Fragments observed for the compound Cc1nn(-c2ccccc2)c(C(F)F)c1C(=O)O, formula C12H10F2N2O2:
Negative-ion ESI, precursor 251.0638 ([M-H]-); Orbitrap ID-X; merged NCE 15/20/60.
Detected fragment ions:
50.0031 : 91 | 146.0407 : 18 | 167.0609 : 2 | 187.0670 : 100 | 207.0731 : 69 | 251.0629 : 32
